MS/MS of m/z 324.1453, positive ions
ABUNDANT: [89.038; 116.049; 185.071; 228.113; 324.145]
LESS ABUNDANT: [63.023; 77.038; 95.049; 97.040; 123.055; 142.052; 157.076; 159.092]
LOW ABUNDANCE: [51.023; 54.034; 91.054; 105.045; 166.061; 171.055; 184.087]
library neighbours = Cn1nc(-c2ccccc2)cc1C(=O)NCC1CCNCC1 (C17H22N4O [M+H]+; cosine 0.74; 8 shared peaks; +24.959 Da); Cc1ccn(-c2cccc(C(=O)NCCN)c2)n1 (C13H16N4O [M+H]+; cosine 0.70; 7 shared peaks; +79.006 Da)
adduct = [M+H]+
formula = C17H17N5O2
precursor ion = C17H18N5O2+
fragments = 228.113 C13H14N3O+; 185.071 C11H9N2O+; 123.055 C6H7N2O+
smiles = Cn1nc(-c2ccccc2)cc1C(=O)NCCn1ncccc1=O
instrument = Orbitrap ID-X, MSn scans merged into one pseudo-MS2
collision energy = stepped or merged NCE 20/30/40/60
